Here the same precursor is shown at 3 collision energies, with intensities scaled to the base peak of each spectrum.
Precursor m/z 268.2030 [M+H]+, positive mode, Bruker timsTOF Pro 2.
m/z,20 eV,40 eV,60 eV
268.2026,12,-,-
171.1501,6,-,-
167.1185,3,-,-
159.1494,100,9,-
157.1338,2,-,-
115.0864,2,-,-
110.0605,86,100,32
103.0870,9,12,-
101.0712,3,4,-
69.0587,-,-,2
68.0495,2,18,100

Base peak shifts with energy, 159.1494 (C8H19N2O+) first, then 68.0495 (C4H6N+) at the top of the ramp.
formula	C14H25N3O2
smiles	CCN(CC(=O)NC(C)(C)C)Cc1c(C)noc1C
